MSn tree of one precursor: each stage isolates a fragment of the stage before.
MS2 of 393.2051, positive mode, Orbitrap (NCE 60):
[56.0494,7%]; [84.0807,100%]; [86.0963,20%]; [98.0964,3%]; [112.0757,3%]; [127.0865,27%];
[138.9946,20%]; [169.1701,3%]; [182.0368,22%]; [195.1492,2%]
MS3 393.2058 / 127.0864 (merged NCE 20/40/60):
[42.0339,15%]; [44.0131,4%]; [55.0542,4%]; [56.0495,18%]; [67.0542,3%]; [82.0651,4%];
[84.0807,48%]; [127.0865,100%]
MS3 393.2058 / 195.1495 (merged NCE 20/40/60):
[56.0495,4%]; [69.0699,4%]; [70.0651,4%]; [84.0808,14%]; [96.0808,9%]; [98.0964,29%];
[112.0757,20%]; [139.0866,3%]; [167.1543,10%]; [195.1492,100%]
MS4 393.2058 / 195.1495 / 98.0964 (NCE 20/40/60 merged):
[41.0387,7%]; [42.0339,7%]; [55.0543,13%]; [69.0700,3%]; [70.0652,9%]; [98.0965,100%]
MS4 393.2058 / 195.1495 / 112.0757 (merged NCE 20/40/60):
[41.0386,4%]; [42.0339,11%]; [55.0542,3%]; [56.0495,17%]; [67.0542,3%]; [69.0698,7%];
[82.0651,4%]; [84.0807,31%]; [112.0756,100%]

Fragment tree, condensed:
C20H30ClN4O2+, minus C14H19ClN2O gives C6H11N2O+
C20H30ClN4O2+, minus C9H11ClN2O gives C11H19N2O+, minus C5H7NO gives C6H12N+
C20H30ClN4O2+, minus C9H11ClN2O gives C11H19N2O+, minus C5H9N gives C6H10NO+
Adduct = [M+H]+
Formula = C20H29ClN4O2
Smiles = C1CCCCN1CC1CCCN1C(=O)NCCNC(=O)c1ccccc1Cl
